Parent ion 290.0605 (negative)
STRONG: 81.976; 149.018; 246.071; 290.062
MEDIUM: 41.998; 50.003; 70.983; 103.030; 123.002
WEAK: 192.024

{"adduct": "[M-H]-", "formula": "C13H13N3O3S", "fragments": "246.071 C12H12N3OS-, 192.024 C8H6N3OS-, 149.018 C7H5N2S-, 50.003 C3N-, 41.998 CNO-", "neutral_losses": "CO2 (carbon dioxide) to 246.071", "smiles": "C(=O)(O)C1CCN(C(=O)c2cnc3snc(C)c3c2)C1", "instrument": "Orbitrap ID-X, MSn scans merged into one pseudo-MS2", "collision_energy": "stepped or merged NCE 20/30/40/60"}
